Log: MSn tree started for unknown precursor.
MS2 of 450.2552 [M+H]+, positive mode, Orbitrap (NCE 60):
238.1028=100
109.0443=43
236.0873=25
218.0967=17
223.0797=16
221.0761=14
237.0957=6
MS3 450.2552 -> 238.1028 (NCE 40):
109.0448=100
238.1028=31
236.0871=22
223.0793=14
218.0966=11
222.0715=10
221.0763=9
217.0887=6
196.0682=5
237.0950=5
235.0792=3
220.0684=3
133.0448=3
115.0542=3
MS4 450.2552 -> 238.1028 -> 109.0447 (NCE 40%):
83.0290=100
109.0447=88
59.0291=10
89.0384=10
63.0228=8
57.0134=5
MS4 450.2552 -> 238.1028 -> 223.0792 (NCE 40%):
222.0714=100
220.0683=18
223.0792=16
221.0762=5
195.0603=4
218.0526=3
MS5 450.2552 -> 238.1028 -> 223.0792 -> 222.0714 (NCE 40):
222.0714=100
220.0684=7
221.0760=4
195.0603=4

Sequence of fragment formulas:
C27H33FN3O2+ -(C11H20N2O2)-> C16H13FN+ -(C9H7N)-> C7H6F+
C27H33FN3O2+ -(C11H20N2O2)-> C16H13FN+ -(CH3)-> C15H10FN+ -(H)-> C15H9FN+
What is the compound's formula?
C27H32FN3O2
Canonical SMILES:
O=C(NCC1CCCO1)C1CCN(Cc2cc3ccccc3n2Cc2ccc(F)cc2)CC1
What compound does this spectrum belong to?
1-({1-[(4-FLUOROPHENYL)METHYL]-1H-INDOL-2-YL}METHYL)-N-[(OXOLAN-2-YL)METHYL]PIPERIDINE-4-CARBOXAMIDE
